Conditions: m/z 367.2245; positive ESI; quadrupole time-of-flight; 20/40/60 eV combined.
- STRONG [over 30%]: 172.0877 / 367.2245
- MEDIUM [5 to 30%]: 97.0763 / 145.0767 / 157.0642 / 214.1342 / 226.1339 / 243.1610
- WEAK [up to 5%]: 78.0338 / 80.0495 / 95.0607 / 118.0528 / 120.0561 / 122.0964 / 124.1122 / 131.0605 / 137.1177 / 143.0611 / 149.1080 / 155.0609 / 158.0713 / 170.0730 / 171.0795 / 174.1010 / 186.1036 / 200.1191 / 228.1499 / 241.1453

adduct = [M+H]+
neutral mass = 366.2168
precursor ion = C20H27N6O+
formula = C20H26N6O
groups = amide; primary amine; nitrile; pyridine; pyrazole
name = 5-amino-6-[7,7-dimethyl-1-(pyridin-2-yl)-1H,4H,5H,6H,7H,8H-pyrazolo[4,3-c]azepin-5-yl]-6-oxohexanenitrile
smiles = CC1(C)Cc2c(cnn2-c2ccccn2)CN(C(=O)C(N)CCCC#N)C1
